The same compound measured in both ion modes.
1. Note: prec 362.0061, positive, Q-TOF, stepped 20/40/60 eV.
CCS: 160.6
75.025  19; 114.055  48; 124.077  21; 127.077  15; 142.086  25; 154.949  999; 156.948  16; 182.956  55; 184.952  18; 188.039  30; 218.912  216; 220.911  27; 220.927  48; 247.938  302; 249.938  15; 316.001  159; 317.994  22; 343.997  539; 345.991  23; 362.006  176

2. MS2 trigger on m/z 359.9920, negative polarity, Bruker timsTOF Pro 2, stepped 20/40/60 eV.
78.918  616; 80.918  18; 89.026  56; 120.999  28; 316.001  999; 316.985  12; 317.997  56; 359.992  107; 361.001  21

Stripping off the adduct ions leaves 360.9988 from 362.0061 as [M+H]+, 360.9993 from 359.9920 as [M-H]-.
{"formula": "C13H16BrNO4S", "fragments": "from the [M+H]+ precursor, 343.997 C13H15BrNO3S+; 316.001 C12H15BrNO2S+; 247.938 C7H7BrNO2S+; 218.912 C6H4BrO2S+; 154.949 C6H4Br+", "name": "1-(2-bromobenzenesulfonyl)-2-ethylpyrrolidine-3-carboxylic acid", "smiles": "CCC1C(C(=O)O)CCN1S(=O)(=O)c1ccccc1Br"}
